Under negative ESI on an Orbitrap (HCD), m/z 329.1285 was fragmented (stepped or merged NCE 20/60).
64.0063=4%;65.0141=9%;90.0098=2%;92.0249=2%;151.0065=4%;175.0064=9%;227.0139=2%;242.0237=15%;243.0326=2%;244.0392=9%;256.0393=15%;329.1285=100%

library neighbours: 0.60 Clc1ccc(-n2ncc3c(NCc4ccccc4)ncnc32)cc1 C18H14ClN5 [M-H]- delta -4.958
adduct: [M-H]-
formula: C16H19ClN6
fragments: 256.0393 C12H7ClN5-, 244.0392 C11H7ClN5-, 242.0237 C11H5ClN5-
rdbe: 10
smiles: CN(C)CCCNc1ncnc2c1cnn2-c1ccc(Cl)cc1
